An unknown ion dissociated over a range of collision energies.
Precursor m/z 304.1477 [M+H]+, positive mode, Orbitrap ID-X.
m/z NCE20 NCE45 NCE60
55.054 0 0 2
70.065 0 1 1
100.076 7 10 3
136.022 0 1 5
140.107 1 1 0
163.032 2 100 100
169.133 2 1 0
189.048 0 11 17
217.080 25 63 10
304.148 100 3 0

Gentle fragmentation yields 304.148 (C16H22N3OS+) as the main ion, while stronger fragmentation makes 163.032 (C8H7N2S+) the main ion.
- Give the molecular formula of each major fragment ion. 217.080 C12H13N2S+, 189.048 C10H9N2S+, 163.032 C8H7N2S+
- Assigned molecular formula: C16H21N3OS
- Annotation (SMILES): c1ccc2sc(N3CCC(N4CCC(O)C4)CC3)nc2c1
